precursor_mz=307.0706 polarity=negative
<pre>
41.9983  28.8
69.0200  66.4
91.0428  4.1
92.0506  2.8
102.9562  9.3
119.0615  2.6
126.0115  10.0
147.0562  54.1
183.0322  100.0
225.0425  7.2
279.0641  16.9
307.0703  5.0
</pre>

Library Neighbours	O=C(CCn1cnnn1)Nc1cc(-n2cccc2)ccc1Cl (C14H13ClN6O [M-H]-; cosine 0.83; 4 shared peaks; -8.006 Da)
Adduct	[M-H]-
Neutral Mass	308.0789
Candidate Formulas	C17H15ClF2O (-0.2 ppm), C9H17Cl2F3N4 (-1.2 ppm), C12H13ClN6O2 (-3.2 ppm), C13H16F3O3P (-3.4 ppm); 35 CHNOPSFCl formulas within 5 ppm
Formula	C12H13ClN6O2
Fragments	183.0322 C8H8ClN2O-; 147.0562 C8H7N2O-; 69.0200 CHN4-
Groups	amide; benzene ring; aryl chloride
Smiles	CNC(=O)c1cc(NC(=O)CCn2cnnn2)ccc1Cl
Instrument	Orbitrap ID-X, MSn scans merged into one pseudo-MS2
Collision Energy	stepped or merged NCE 20/30/40/60
